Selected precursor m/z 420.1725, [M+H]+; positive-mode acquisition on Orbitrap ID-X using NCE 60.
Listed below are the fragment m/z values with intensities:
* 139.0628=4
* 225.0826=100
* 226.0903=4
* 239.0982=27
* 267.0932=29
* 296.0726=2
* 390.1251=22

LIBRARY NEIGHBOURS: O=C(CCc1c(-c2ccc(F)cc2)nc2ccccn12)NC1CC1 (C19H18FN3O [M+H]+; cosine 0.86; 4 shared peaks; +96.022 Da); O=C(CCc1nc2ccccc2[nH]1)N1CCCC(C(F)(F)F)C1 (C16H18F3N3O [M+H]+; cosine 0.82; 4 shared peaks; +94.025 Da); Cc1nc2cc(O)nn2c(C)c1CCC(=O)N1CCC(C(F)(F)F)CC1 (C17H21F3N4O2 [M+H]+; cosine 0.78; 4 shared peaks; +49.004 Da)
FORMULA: C24H22FN3O3
FRAGMENTS: 267.0932 C16H12FN2O+, 239.0982 C15H12FN2+, 225.0826 C14H10FN2+
GROUPS: amide; methoxy; benzene ring; pyridine; imidazole; aryl fluoride
SMILES: COc1ccc(OC)c(NC(=O)CCc2c(-c3ccc(F)cc3)nc3ccccn23)c1
NAME: N-(2,5-dimethoxyphenyl)-3-[2-(4-fluorophenyl)imidazo[1,2-a]pyridin-3-yl]propanamide
